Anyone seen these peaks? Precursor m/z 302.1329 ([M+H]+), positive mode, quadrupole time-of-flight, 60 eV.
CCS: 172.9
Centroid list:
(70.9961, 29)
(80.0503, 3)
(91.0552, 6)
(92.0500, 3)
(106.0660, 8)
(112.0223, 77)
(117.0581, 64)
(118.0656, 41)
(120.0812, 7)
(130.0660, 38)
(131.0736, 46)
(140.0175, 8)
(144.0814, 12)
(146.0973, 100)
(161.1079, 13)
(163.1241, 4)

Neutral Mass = 301.1249
Precursor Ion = C16H20N3OS+
Fragments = 146.0973 C10H12N+, 117.0581 C8H7N+, 112.0223 C5H6NS+
Formula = C16H19N3OS
Rdbe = 9
Groups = amide, pyridine, piperidine, thiazole
Smiles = Cc1nc(CC(=O)N2CCC(c3ccccn3)CC2)cs1
Name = 2-(2-methyl-1,3-thiazol-4-yl)-1-[4-(pyridin-2-yl)piperidin-1-yl]ethan-1-one
